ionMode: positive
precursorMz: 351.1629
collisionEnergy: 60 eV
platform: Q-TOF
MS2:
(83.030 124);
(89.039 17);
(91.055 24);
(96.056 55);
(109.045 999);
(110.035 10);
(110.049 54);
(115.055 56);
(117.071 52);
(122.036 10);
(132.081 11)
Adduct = [M+H]+
Formula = C20H19FN4O
Smiles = O=C(Nc1ccnn1Cc1ccc(F)cc1)NC1Cc2ccccc2C1
